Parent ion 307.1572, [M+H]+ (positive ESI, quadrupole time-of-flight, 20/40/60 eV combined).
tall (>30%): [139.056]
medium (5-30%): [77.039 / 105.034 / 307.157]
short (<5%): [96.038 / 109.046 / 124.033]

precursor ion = C15H20FN4O2+
fragments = 139.056 C8H8FO+; 96.038 C6H5F+; 77.039 C6H5+
diagnostic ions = 109.046 = fluorobenzyl, 77.039 = phenyl
formula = C15H19FN4O2
rdbe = 8
smiles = COc1ccc(CN2CCOC(c3nncn3C)C2)cc1F
